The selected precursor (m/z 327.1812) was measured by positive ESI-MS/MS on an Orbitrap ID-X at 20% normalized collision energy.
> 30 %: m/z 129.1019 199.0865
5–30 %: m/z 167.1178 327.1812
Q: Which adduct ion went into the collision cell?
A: [M+H]+
Q: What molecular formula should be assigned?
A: C18H22N4O2
Q: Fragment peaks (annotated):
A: 199.0865 C12H11N2O+, 129.1019 C6H13N2O+
Q: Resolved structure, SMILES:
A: CCc1cc(NC(=O)N2CCCC(C(N)=O)C2)c2ccccc2n1
